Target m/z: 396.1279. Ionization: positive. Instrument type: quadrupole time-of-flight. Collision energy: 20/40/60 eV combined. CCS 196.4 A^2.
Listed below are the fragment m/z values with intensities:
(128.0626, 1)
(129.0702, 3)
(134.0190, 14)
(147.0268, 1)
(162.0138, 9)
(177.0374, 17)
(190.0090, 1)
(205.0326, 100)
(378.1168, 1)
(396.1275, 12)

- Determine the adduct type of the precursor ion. [M+H]+
- Which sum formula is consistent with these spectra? C22H21NO4S
- Connectivity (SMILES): COc1ccc2sc(C(=O)N3CC(C(=O)O)C(c4ccccc4)C3)c(C)c2c1
